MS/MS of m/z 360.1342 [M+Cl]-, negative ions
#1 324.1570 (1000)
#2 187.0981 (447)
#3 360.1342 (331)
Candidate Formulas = C16H27N3S2 (+0.5 ppm), C16H19N7O (-1.0 ppm), C13H20FN7O2 (-4.5 ppm); 15 CHNOPSFCl formulas within 5 ppm
Formula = C16H19N7O
Fragments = 324.1570 C16H18N7O-; 187.0981 C10H11N4-
Smiles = CCn1cc(NC(=O)N2CCN(c3ccc(C#N)cn3)CC2)cn1
Instrument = Orbitrap ID-X
Collision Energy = NCE 15%
